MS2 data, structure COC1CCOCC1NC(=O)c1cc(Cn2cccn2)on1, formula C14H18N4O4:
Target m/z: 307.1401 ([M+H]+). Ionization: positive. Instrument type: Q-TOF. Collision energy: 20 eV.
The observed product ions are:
m/e	81.0442	83.0488	96.0448	126.0547	150.0664	177.0652	193.0720	205.0723	207.0765	245.1032	275.1140	307.1409
Height	4	86	10	5	55	5	8	5	6	58	100	36
ann	C4H5N2+	C5H7O+	C5H6NO+	C6H8NO2+	C7H8N3O+	C9H9N2O2+	C8H9N4O2+	C9H9N4O2+	C10H11N2O3+	C12H13N4O2+	C13H15N4O3+	C14H19N4O4+
CCS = 172.8
